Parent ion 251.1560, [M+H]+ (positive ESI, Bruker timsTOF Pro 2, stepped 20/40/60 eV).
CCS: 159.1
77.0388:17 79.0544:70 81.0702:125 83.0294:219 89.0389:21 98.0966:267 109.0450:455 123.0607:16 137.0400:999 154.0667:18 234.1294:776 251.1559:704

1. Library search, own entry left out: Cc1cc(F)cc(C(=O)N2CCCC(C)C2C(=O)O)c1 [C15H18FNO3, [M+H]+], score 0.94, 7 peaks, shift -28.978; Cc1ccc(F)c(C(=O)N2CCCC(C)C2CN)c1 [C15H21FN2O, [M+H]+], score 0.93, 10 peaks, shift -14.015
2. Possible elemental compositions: C14H19FN2O (+2.3 ppm), C12H24FO2P (-4.3 ppm), C13H24ClFO (-5.0 ppm), C14H22N2S (-6.6 ppm); 9 CHNOPSFCl formulas within 10 ppm
3. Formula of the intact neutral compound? C14H19FN2O
4. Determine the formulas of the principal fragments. 234.1294 C14H17FNO+; 137.0400 C8H6FO+; 109.0450 C7H6F+
5. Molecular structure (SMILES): Cc1ccc(C(=O)NCC2CCCCN2)c(F)c1
6. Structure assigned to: 2-fluoro-4-methyl-N-[(piperidin-2-yl)methyl]benzamide
